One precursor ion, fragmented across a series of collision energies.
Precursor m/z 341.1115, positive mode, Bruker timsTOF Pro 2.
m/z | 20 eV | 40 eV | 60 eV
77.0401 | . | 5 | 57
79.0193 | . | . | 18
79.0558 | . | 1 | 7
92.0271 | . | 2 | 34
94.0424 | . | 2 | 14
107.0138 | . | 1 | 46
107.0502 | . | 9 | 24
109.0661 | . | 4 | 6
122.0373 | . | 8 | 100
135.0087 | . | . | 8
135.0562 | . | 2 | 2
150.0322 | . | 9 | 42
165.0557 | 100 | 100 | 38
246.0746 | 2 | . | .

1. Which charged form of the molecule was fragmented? [M+H]+
2. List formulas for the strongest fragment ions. 165.0557 C9H9O3+
3. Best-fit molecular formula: C16H15F3N2O3
4. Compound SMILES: COc1ccc(OC)c(C(=O)N(CC(F)(F)F)c2ccccn2)c1
